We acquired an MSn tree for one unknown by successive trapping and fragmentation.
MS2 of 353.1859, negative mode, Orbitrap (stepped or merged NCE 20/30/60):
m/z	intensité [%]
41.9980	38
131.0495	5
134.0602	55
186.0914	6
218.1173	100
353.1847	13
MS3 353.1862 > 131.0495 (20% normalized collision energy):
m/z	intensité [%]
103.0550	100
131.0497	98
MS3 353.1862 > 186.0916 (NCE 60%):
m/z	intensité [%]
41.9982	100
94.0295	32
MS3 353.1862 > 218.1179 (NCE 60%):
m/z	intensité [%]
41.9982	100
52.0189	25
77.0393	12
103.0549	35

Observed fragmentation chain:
C21H25N2O3- -(C12H18N2O2)-> C9H7O-
C21H25N2O3- -(C9H13NO2)-> C12H12NO-
C21H25N2O3- -(C8H9NO)-> C13H16NO2-
{"adduct": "[M-H]-", "formula": "C21H26N2O3", "smiles": "COCCCNC(=O)C(Cc1ccccc1)NC(=O)c1ccc(C)cc1"}
